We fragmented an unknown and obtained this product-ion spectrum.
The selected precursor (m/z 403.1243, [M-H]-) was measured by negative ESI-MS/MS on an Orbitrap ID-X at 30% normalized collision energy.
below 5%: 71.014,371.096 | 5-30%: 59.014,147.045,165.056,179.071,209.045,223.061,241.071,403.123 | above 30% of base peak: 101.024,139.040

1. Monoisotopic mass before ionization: 404.1319
2. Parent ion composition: C17H23O11-
3. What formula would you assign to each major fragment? 241.071 C11H13O6-; 223.061 C11H11O5-; 209.045 C10H9O5-; 179.071 C10H11O3-; 165.056 C9H9O3-; 147.045 C9H7O2-; 139.040 C7H7O3-; 101.024 C4H5O3-
4. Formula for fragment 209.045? C10H9O5-
5. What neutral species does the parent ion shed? C6H10O5 (an anhydrohexose) to 241.071, C6H12O6 (a hexose) to 223.061
6. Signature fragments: 59.014 = acetate or sugar cross-ring ion
7. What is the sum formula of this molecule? C17H24O11
8. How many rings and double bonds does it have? 6
9. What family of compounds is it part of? Terpene glycosides
10. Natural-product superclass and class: Terpenoids / Monoterpenoids / Iridoids monoterpenoids
11. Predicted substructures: carboxylic acid; ester; alcohol; methoxy; glycoside
12. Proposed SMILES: COC(=O)C1=COC(OC2OC(CO)C(O)C(O)C2O)C2C(C(=O)O)CCC12
13. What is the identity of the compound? 11-Methylforsythide
